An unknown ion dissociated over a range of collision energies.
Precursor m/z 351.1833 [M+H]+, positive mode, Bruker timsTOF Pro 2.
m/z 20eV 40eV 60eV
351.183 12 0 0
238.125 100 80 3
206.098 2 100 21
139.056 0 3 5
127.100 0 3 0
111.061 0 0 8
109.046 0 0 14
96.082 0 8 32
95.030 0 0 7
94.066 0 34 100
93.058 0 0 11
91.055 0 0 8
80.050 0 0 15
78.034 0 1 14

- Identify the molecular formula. C17H23FN4O3
- Deduced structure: O(CCN1CC(OC)CC1c1n[nH]c(=O)n1CC)c1ccc(F)cc1
- Molecule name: 4-ethyl-3-[(2S,4S)-1-[2-(4-fluorophenoxy)ethyl]-4-methoxypyrrolidin-2-yl]-4,5-dihydro-1H-1,2,4-triazol-5-one
